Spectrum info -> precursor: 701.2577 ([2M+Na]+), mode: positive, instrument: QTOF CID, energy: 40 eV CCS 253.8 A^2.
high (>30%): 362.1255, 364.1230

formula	C16H22ClN3O3
precursor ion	C32H44Cl2N6NaO6+
